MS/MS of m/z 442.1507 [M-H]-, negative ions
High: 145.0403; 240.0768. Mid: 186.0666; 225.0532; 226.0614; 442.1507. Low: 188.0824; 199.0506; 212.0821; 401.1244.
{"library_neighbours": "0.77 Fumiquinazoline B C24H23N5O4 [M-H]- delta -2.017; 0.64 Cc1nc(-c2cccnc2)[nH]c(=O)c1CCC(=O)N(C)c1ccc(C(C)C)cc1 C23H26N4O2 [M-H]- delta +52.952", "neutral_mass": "443.1594", "formula": "C24H21N5O4", "fragments": "240.0768 C13H10N3O2-; 225.0532 C12H7N3O2-; 145.0403 C8H5N2O-", "class": "Organoheterocyclic compounds > Diazanaphthalenes > Benzodiazines", "np_class": "Alkaloids; Anthranilic acid alkaloids", "name": "BRD-K35234321-001-01-9", "smiles": "CC1C(=O)N2c3ccccc3C3(O)CC4C(=O)NC(C)(c5nc6ccccc6c(=O)n54)N1C23", "instrument": "Orbitrap ID-X", "collision_energy": "30% (normalized)"}
